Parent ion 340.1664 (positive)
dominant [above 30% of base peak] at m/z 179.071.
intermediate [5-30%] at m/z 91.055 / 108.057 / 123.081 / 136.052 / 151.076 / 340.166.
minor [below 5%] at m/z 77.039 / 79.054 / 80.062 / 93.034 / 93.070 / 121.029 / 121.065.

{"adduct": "[M+H]+", "candidate_formulas": "C17H26NO4P (-2.4 ppm), C19H21N3O3 (+2.5 ppm), C9H19F6N7 (-4.4 ppm), C12H26N3O6P (+9.4 ppm); 44 CHNOPSFCl formulas within 10 ppm", "formula": "C19H21N3O3", "smiles": "COc1cc(C(=O)N(CCC#N)Cc2ccccn2)cc(OC)c1C", "instrument": "Bruker timsTOF Pro 2", "collision_energy": "20/40/60 eV combined", "ccs": "183.2"}
